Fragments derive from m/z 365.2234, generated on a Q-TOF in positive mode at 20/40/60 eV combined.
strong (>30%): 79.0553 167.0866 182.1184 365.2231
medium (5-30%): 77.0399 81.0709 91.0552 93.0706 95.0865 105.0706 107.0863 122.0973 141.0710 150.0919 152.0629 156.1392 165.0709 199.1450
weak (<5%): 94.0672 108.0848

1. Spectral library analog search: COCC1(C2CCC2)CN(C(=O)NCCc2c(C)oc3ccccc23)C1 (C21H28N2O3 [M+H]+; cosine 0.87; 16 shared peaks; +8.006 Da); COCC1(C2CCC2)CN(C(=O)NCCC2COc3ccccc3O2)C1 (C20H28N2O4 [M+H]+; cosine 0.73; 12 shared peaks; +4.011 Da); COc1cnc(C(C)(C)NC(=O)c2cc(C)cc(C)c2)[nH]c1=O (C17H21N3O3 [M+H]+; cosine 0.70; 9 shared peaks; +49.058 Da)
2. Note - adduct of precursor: [M+H]+
3. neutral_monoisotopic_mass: 364.2151
4. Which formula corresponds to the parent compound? C23H28N2O2
5. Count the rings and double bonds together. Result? 11
6. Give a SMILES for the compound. COCC1(C2CCC2)CN(C(=O)NC2CC2c2ccc3ccccc3c2)C1
